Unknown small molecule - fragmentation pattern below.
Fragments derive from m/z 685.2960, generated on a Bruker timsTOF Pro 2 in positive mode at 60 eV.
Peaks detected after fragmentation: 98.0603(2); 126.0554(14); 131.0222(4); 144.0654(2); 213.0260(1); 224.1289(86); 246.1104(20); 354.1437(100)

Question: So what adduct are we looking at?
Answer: [2M+Na]+
Question: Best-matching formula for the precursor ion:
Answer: C34H42N6NaO8+
Question: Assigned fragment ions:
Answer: 131.0222 C5H4N2NaO+, 126.0554 C6H8NO2+
Question: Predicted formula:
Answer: C17H21N3O4
Question: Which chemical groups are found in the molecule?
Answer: amide, morpholine, furan
Question: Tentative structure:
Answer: O=C(CCc1nc(-c2ccco2)no1)N1CCOC2CCCCC21
